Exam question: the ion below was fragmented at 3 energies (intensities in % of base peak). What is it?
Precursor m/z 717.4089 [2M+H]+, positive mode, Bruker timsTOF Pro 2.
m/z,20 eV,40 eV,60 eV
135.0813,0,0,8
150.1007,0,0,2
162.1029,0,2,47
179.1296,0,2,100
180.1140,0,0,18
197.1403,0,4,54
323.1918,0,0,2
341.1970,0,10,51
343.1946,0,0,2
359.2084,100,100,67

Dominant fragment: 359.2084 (C19H27N4O3+) at low energy, 179.1296 (C9H15N4+) at high energy.
Q: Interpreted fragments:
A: 359.2084 C19H27N4O3+; 341.1970 C19H25N4O2+; 197.1403 C9H17N4O+; 180.1140 C9H14N3O+; 179.1296 C9H15N4+; 162.1029 C9H12N3+
Q: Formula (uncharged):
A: C19H26N4O3
Q: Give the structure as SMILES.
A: COc1cc(CC(=O)NCC2CC(c3nncn3C)CC2O)ccc1C
